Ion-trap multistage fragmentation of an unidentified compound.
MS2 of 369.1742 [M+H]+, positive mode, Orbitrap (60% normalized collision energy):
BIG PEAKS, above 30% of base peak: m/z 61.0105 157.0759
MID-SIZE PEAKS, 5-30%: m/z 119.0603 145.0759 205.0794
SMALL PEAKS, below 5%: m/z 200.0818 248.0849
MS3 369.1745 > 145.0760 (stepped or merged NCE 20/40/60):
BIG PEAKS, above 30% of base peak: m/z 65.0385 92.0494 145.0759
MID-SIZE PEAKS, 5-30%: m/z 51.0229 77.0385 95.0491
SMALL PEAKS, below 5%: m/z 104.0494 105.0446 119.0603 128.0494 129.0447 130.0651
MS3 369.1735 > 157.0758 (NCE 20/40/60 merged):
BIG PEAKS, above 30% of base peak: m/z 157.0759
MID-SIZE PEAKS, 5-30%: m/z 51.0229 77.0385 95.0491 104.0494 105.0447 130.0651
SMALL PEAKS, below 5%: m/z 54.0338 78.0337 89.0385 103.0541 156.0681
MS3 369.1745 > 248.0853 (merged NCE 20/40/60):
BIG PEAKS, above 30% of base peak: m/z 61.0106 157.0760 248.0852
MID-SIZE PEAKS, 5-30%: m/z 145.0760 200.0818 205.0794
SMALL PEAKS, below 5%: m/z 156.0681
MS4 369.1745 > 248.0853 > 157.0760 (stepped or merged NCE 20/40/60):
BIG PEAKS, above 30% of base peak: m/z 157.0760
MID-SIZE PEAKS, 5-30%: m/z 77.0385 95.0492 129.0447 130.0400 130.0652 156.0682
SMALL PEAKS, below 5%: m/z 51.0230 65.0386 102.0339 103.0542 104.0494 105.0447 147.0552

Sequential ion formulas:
C20H25N4OS+ -(C11H16N2OS)-> C9H9N2+
C20H25N4OS+ -(C10H16N2OS)-> C10H9N2+
C20H25N4OS+ -(C8H11N)-> C12H14N3OS+ -(C2H5NOS)-> C10H9N2+
{"formula": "C20H24N4OS", "smiles": "CSCCC(NC(=O)NCCc1ccccc1)c1nc2ccccc2[nH]1"}
